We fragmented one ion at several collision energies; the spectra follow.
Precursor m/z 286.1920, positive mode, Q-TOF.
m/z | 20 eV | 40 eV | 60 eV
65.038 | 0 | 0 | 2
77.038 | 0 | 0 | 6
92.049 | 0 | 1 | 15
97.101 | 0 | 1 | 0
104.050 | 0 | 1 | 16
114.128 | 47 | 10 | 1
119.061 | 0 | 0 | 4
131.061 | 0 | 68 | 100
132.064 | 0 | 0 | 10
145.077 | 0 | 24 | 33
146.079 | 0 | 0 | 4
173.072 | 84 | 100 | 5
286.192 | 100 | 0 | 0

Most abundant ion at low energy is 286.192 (C17H24N3O+); at high energy it is 131.061 (C8H7N2+).
Question: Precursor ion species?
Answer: [M+H]+
Question: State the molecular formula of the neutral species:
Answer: C17H23N3O
Question: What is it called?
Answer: 3-(1H-1,3-benzodiazol-2-yl)-1-(2-ethylpiperidin-1-yl)propan-1-one
Question: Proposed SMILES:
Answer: CCC1CCCCN1C(=O)CCc1nc2ccccc2[nH]1
